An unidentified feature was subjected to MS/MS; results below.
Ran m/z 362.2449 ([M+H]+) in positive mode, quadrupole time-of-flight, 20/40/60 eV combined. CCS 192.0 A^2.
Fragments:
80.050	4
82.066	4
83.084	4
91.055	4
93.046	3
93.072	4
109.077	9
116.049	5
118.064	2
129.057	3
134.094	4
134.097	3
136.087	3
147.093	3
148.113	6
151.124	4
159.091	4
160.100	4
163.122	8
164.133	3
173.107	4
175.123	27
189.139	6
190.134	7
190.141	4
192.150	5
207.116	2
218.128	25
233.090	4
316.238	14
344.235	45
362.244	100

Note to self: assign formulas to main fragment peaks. 344.235 C20H30N3O2+, 316.238 C19H30N3O+, 190.134 C11H16N3+, 175.123 C11H15N2+, 163.122 C10H15N2+
Which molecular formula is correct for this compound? C20H31N3O3
Rings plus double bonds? 7
Structural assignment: CC(C)CC(C)(CC(=O)O)C(=O)N1CCc2nc(C(C)(C)C)ncc2C1
Name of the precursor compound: 3-{2-tert-butyl-5H,6H,7H,8H-pyrido[4,3-d]pyrimidine-6-carbonyl}-3,5-dimethylhexanoic acid
